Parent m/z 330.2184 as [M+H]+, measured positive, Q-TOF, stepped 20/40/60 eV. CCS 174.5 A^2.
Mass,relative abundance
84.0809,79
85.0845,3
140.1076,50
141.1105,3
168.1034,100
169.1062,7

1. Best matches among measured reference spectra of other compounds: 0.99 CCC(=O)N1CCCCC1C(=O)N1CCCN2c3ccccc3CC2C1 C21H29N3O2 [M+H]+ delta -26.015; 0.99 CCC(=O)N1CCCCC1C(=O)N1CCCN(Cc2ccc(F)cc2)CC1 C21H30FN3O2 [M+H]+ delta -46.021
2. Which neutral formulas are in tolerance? C12H27N9S (+0.3 ppm), C19H27N3O2 (+2.4 ppm), C9H25F2N9O2 (+3.6 ppm), C12H24FN9O (+7.1 ppm), C24H27N (-9.8 ppm); 20 CHNOPSFCl formulas within 10 ppm
3. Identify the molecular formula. C19H27N3O2
4. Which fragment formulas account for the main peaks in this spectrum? 168.1034 C9H14NO2+; 140.1076 C8H14NO+; 84.0809 C5H10N+
5. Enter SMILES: CCC(=O)N1CCCCC1C(=O)N1CCN(C)c2ccccc2C1
